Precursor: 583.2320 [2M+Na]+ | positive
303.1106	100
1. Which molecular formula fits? C17H16N2O2
2. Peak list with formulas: 303.1106 C17H16N2NaO2+
3. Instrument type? Bruker timsTOF Pro 2
4. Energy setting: 20 eV
5. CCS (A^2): 234.6
